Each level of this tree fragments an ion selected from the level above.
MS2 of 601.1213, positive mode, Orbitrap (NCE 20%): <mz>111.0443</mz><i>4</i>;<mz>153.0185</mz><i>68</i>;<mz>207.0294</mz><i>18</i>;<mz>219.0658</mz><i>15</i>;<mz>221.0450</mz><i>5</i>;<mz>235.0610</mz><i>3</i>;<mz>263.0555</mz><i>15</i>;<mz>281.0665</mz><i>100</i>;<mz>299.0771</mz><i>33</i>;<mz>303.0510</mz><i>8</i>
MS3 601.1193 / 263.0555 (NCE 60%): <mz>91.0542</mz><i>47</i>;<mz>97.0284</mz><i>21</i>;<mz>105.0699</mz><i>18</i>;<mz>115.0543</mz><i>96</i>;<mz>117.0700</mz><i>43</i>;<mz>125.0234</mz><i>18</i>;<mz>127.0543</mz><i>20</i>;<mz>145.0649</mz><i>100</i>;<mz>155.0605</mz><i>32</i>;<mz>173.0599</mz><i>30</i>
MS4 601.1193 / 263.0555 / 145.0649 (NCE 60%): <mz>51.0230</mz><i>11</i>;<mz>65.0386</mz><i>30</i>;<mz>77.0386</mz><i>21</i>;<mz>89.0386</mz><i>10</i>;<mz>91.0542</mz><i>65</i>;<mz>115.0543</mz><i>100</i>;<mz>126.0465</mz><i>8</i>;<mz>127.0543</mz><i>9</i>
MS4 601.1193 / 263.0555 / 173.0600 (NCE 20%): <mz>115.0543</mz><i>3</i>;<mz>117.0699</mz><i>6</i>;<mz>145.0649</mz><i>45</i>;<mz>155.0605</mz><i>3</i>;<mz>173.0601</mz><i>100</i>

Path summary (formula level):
C28H25O15+, minus C15H14O9 gives C13H11O6+
What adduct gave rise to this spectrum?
[M+H]+
Neutral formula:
C28H24O15
What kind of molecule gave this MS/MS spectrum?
Phenylpropanoids and polyketides > Flavonoids > Flavonoid glycosides
Resolved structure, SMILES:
c1(-c2oc3cc(O)cc(O)c3c(=O)c2OC2OC(C)C(O)C(O)C2OC(=O)c2cc(O)c(O)c(O)c2)ccc(O)c(O)c1
Library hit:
2''-O-Galloylquercitrin
